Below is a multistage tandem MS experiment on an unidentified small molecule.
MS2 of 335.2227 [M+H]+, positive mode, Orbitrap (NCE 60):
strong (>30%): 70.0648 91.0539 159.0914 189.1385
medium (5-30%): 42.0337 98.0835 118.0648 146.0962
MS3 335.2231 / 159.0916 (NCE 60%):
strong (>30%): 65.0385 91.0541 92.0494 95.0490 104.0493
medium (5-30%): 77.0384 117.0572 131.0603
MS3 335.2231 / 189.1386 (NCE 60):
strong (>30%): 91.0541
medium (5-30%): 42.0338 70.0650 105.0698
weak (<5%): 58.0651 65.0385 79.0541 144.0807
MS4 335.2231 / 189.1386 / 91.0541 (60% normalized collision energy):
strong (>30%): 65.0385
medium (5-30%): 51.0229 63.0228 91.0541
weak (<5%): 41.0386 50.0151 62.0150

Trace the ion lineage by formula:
C21H27N4+, minus C11H16N2 gives C10H11N2+
C21H27N4+, minus C9H10N2 gives C12H17N2+, minus C5H10N2 gives C7H7+
1. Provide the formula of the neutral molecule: C21H26N4
2. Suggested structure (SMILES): CCn1c(CN2CCN(Cc3ccccc3)CC2)nc2ccccc21
3. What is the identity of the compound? 2-[(4-benzylpiperazin-1-yl)methyl]-1-ethylbenzimidazole
